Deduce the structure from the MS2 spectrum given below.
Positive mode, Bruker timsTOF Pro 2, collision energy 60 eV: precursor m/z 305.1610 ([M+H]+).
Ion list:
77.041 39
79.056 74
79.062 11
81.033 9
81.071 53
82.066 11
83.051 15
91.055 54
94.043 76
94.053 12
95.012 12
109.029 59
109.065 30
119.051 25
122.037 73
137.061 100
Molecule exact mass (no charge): 304.1535
Precursor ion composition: C15H21N4O3+
Peak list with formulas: 137.061 C8H9O2+; 122.037 C5H4N3O+; 109.029 C6H5O2+; 94.043 C4H4N3+; 91.055 C7H7+; 81.071 C6H9+; 79.056 C6H7+; 77.041 C6H5+
Assign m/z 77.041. C6H5+
Seeing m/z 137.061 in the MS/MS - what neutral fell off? C7H12N4O
Based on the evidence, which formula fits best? C15H20N4O3
In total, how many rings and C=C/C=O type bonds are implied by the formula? 8
Groups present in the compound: amide, alcohol, pyrrolidine, furan
Can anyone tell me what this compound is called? 1-[2-(propan-2-yl)furan-3-carbonyl]-3-[(1H-1,2,3-triazol-1-yl)methyl]pyrrolidin-3-ol
Which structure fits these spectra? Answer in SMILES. CC(C)c1occc1C(=O)N1CCC(O)(Cn2ccnn2)C1
